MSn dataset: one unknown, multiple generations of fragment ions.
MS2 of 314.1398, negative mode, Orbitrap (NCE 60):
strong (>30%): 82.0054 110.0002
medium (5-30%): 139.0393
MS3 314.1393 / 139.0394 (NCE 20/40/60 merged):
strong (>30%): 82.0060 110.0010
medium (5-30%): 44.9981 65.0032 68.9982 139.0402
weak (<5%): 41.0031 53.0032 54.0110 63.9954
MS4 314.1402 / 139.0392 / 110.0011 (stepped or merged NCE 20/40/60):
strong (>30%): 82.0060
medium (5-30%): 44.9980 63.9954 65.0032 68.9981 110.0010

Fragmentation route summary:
C18H20NO4-, minus C11H13NO gives C7H7O3-, minus C2H5 gives C5H2O3-
{"adduct": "[M-H]-", "formula": "C18H21NO4", "smiles": "CCCCc1ccc(NC(=O)c2cc(=O)c(OCC)co2)cc1"}
